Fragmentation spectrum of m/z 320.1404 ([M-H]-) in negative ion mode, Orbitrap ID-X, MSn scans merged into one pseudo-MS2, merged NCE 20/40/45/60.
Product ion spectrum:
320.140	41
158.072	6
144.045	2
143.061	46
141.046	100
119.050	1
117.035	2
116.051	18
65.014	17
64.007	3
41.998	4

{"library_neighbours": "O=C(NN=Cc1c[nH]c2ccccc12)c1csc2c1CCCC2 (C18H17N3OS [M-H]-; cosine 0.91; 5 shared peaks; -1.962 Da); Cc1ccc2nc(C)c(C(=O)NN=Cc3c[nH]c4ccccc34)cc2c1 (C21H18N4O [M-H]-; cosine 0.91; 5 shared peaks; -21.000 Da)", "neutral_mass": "321.1477", "formula": "C19H19N3O2", "diagnostic_ions": "41.998 = cyanate", "smiles": "COc1ccc(CCC(=O)NN=Cc2c[nH]c3ccccc23)cc1"}
